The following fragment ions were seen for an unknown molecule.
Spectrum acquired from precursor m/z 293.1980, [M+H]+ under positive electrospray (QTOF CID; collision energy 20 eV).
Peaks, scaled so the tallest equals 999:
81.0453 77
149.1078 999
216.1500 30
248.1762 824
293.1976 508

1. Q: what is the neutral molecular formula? C15H24N4O2
2. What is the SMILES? COC1CC(C(N)=O)N(Cc2ccn(C3CCCC3)n2)C1
